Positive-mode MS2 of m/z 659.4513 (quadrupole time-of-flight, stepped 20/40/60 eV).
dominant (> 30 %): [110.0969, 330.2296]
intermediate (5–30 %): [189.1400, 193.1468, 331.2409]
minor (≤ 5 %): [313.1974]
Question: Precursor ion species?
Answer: [2M+H]+
Question: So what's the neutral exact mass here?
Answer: 329.2216
Question: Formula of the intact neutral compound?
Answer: C18H27N5O
Question: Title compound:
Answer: 1-(5-cyclopropylpyrrolidine-2-carbonyl)-N-methyl-N-[(pyrimidin-2-yl)methyl]pyrrolidin-3-amine
Question: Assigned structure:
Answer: C1(C2CC2)CCC(C(=O)N2CCC(N(C)Cc3ncccn3)C2)N1
